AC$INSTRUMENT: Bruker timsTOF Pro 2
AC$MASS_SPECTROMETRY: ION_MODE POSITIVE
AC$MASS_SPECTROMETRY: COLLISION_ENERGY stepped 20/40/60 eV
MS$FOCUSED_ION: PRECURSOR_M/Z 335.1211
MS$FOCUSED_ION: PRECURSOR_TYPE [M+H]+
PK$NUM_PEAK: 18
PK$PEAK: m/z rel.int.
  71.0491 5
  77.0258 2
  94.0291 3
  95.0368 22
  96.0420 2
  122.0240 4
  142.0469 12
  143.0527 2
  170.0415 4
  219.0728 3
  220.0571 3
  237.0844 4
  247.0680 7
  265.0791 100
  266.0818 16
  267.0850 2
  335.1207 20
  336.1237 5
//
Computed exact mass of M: 334.1129
Ion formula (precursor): C17H17F2N2O3+
Q: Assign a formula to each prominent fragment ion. 265.0791 C13H11F2N2O2+, 247.0680 C13H9F2N2O+, 237.0844 C12H11F2N2O+, 170.0415 C8H6F2NO+, 142.0469 C7H6F2N+, 122.0240 C6H4NO2+, 95.0368 C5H5NO+, 71.0491 C4H7O+
Give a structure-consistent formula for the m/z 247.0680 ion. C13H9F2N2O+
Detected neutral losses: C4H8O2 (C4H8O2) to 247.0680
Which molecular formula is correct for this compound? C17H16F2N2O3
Unsaturation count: 10
Functional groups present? amide; benzene ring; pyridine; aryl fluoride
Putative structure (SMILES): CN(C(=O)c1ccnc(OC2CCOC2)c1)c1ccc(F)c(F)c1
State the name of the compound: N-(3,4-difluorophenyl)-N-methyl-2-(oxolan-3-yloxy)pyridine-4-carboxamide
